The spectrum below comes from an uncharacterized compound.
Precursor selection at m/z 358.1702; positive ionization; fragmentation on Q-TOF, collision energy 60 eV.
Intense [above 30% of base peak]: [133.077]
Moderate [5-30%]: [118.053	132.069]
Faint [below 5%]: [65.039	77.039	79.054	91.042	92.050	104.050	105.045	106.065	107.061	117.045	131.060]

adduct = [M+H]+
precursor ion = C18H24N5OS+
fragments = 133.077 C8H9N2+; 132.069 C8H8N2+; 118.053 C7H6N2+; 106.065 C7H8N+; 92.050 C6H6N+; 79.054 C6H7+
formula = C18H23N5OS
name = N-{1-[(5-cyano-1,2-dimethyl-1H-pyrrol-3-yl)methyl]-3-(4-methyl-1,3-thiazol-2-yl)pyrrolidin-3-yl}acetamide
smiles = CC(=O)NC1(c2nc(C)cs2)CCN(Cc2cc(C#N)n(C)c2C)C1
